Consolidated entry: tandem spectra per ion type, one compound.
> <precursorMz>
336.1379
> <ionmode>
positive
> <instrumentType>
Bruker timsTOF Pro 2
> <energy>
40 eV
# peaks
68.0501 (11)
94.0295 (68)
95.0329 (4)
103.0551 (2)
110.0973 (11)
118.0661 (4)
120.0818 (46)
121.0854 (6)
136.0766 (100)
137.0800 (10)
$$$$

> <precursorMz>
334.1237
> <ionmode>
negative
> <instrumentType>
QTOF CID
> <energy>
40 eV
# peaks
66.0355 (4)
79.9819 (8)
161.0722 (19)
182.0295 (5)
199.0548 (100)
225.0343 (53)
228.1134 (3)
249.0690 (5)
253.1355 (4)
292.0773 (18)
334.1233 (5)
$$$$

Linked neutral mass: 335.1306 from 336.1379 as [M+H]+; 335.1310 from 334.1237 as [M-H]-
Q: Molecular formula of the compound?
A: C16H21N3O3S
Q: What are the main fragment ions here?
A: from the [M-H]- precursor, 292.0773 C13H14N3O3S-, 249.0690 C12H13N2O2S-, 225.0343 C9H9N2O3S-, 199.0548 C8H11N2O2S-, 79.9819 H2NO2S-
Q: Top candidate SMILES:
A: CCc1ccc(NC(=O)c2cccn2C(C)C)cc1S(N)(=O)=O
